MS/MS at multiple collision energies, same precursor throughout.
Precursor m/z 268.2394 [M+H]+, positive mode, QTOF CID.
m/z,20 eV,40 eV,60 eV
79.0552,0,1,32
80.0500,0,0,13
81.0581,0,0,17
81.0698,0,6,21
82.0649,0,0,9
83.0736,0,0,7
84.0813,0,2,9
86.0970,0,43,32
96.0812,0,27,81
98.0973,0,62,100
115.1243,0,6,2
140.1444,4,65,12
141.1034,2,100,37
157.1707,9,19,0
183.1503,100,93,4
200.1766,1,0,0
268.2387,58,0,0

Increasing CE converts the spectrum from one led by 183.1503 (C10H19N2O+) to one led by 98.0973 (C6H12N+).
Fragments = 183.1503 C10H19N2O+, 157.1707 C9H21N2+, 141.1034 C7H13N2O+, 140.1444 C9H18N+, 98.0973 C6H12N+, 96.0812 C6H10N+, 86.0970 C5H12N+, 81.0698 C6H9+
Formula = C15H29N3O
Smiles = CC(NC(=O)NCC1CCCN(C(C)C)C1)C1CC1
